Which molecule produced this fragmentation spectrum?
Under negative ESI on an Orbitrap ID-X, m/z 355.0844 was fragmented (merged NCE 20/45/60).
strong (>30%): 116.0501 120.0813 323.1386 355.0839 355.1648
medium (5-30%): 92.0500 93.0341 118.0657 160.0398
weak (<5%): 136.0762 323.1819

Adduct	[M-H]-
Neutral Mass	356.0928
Precursor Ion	C19H16ClN2O3-
Fragments	160.0398 C9H6NO2-, 120.0813 C8H10N-, 116.0501 C8H6N-
Formula	C19H17ClN2O3
Rdbe	12
Class	Anilides
Groups	amide; benzene ring; pyridine; aryl chloride
Smiles	c1(N(CC)C(=O)c2c(O)c3c(Cl)cccc3n(C)c2=O)ccccc1
Name	Laquinimod
